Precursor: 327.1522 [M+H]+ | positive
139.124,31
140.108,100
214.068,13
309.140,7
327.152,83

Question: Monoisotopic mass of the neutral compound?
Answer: 326.1442
Question: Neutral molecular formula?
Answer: C16H20F2N2O3
Question: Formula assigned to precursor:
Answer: C16H21F2N2O3+
Question: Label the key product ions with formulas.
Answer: 309.140 C16H19F2N2O2+; 214.068 C10H10F2NO2+; 140.108 C8H14NO+; 139.124 C8H15N2+
Question: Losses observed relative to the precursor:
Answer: H2O (water) to 309.140
Question: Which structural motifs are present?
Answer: amide; lactam; benzene ring; aryl fluoride
Question: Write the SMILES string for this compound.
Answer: c1(OCC(=O)NCCN2CCCCCC2=O)cc(F)ccc1F
Question: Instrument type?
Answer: Bruker timsTOF Pro 2
Question: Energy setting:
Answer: 20 eV
Question: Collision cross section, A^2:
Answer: 177.0
